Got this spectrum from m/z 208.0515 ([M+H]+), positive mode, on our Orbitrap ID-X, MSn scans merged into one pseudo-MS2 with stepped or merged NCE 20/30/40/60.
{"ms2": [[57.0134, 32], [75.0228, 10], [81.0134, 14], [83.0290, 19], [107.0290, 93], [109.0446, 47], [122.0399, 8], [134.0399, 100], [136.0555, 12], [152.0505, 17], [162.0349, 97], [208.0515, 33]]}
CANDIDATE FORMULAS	C9H6FN3O2 (-0.9 ppm), C10H10NO2P (-3.3 ppm), C11H10ClNO (-4.2 ppm), C12H5N3O (+4.6 ppm)
FORMULA	C9H6FN3O2
PRECURSOR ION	C9H7FN3O2+
FRAGMENTS	109.0446 C7H6F+, 75.0228 C6H3+
GROUPS	carboxylic acid; benzene ring; aryl fluoride
SMILES	O=C(O)c1cn(-c2ccc(F)cc2)nn1
NAME	1-(4-fluorophenyl)-1H-1,2,3-triazole-4-carboxylic acid
